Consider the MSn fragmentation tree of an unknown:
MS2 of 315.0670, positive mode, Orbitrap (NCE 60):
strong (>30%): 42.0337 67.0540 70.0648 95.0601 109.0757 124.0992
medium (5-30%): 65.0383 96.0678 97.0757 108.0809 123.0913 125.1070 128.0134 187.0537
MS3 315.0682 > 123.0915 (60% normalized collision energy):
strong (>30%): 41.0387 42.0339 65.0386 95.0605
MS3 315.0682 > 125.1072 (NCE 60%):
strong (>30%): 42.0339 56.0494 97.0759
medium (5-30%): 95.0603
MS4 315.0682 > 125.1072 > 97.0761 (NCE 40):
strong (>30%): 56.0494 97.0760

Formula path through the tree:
C12H16ClN4O2S+ -(C5H5ClN2O2S)-> C7H11N2+
C12H16ClN4O2S+ -(C5H3ClN2O2S)-> C7H13N2+ -(C2H4)-> C5H9N2+
{"adduct": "[M+H]+", "formula": "C12H15ClN4O2S", "smiles": "c1ccnc(NS(=O)(=O)c2c(C)nn(CC)c2C)c1Cl"}
